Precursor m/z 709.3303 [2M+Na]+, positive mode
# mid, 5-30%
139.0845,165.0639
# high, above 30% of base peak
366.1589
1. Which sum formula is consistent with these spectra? C19H22FN3O2
2. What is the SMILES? CN(C)C(=O)CCNC(=O)NC(c1ccccc1)c1cccc(F)c1
3. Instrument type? Bruker timsTOF Pro 2
4. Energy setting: 60 eV
5. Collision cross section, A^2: 264.4
